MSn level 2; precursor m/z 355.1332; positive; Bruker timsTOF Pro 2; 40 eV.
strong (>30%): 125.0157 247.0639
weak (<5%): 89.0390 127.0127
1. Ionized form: [M+H]+
2. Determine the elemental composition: C19H19ClN4O
3. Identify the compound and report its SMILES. Cc1nn(Cc2ccccc2Cl)c(C)c1C(=O)NCc1ccccn1
4. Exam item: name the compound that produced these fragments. 1-[(2-chlorophenyl)methyl]-3,5-dimethyl-N-[(pyridin-2-yl)methyl]-1H-pyrazole-4-carboxamide
